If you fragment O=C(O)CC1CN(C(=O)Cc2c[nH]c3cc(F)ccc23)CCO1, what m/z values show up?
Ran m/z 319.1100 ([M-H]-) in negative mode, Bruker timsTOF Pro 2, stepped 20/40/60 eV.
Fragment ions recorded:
126.0349 3
144.0665 34
146.0409 28
148.0562 11
174.0355 38
192.0466 6
235.0887 3
245.1085 3
275.1200 55
319.1098 100
